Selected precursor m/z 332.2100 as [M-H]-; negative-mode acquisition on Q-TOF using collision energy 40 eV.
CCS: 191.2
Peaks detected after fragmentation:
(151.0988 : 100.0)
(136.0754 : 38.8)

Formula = C17H27N5O2
Fragments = 151.0988 C7H11N4-; 136.0754 C8H10NO-
Groups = urea
Smiles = Cc1cc(NC(=O)NC(C2CC2)C2CCCCO2)c(N(C)C)nn1
Name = 1-[cyclopropyl(oxan-2-yl)methyl]-3-[3-(dimethylamino)-6-methylpyridazin-4-yl]urea
